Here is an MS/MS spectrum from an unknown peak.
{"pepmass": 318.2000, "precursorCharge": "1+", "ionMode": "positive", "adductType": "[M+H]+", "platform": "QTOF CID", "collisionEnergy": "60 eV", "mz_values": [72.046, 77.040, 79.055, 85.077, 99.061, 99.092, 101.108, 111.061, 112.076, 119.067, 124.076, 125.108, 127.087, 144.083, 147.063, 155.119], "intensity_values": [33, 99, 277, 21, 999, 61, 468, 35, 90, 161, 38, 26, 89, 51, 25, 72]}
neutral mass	317.1915
fragments	119.067 C6H9F2+, 101.108 C5H13N2+, 99.061 C6H8F+
formula	C15H25F2N3O2
groups	amide, tertiary amine, piperazine
smiles	CN1CCN(C(=O)CCNC(=O)C2CCCC(F)(F)C2)CC1
